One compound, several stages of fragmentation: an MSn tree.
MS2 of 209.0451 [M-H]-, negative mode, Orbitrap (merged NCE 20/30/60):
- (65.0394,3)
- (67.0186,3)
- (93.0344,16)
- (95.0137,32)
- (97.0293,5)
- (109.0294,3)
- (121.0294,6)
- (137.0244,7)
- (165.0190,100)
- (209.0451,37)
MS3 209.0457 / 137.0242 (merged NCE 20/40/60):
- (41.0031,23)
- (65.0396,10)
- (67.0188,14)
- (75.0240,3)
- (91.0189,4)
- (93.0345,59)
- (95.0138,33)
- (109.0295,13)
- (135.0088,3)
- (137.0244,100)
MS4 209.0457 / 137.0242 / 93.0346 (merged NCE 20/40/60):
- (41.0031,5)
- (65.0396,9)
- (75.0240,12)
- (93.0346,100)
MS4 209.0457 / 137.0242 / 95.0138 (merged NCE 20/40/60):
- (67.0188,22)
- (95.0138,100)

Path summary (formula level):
C10H9O5-, minus C3H4O2 gives C7H5O3-, minus CO2 gives C6H5O-
C10H9O5-, minus C3H4O2 gives C7H5O3-, minus C2H2O gives C5H3O2-
1. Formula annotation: C10H10O5
2. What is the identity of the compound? 3,4-Dihydro-3-methyl-4,6,8-trihydroxy-1H-2-benzopyran-1-one
3. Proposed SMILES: CC1OC(=O)c2c(O)cc(O)cc2C1O
